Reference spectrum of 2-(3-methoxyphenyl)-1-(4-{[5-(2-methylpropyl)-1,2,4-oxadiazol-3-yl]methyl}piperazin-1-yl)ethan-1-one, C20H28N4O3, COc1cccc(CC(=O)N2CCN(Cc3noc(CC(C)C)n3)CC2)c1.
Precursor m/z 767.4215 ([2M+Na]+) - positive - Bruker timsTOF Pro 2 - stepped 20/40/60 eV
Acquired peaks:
mz,intensity,formula
99.093,10,C5H11N2+
247.145,100,
311.152,7,
395.206,90,C20H28N4NaO3+
Ion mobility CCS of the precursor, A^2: 285.5
